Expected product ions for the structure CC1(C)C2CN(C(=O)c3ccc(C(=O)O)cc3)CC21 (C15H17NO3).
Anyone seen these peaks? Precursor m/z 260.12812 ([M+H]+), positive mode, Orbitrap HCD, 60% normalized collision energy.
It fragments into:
Intense: 65.03824	149.02292
Moderate: 67.05387	95.04873	121.02799	139.03861
Faint: 55.05396	93.03308	95.08508	105.03315	111.04363
